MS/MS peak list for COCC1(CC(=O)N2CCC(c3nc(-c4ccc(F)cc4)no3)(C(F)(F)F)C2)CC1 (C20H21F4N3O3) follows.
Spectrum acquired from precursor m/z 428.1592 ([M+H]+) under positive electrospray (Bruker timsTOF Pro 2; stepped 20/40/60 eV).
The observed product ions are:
BIG PEAKS [> 30 %]: m/z 428.160; 396.133; 163.031
MID-SIZE PEAKS [5–30 %]: m/z 302.092; 149.051; 146.042; 135.036; 99.081
CCS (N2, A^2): 197.1
